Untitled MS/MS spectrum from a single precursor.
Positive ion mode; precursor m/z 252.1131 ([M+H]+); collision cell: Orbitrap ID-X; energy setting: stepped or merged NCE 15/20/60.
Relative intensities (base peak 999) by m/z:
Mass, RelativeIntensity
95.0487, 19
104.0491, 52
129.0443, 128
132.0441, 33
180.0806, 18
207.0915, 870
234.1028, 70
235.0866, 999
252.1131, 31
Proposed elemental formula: C15H13N3O
Identify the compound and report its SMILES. NC1N=C(c2ccccc2)c2ccccc2NC1=O
